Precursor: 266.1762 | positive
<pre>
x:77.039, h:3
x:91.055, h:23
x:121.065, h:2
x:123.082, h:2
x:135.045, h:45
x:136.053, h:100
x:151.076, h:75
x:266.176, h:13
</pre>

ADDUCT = [M+H]+
NEUTRAL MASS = 265.1678
FORMULA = C15H23NO3
FRAGMENTS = 151.076 C9H11O2+, 136.053 C8H8O2+, 135.045 C8H7O2+, 91.055 C7H7+
DIAGNOSTIC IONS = 91.055 = benzyl/tropylium; 77.039 = phenyl
SMILES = COc1cccc(CNC2CCC(O)CC2)c1OC
INSTRUMENT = Bruker timsTOF Pro 2
COLLISION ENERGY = stepped 20/40/60 eV
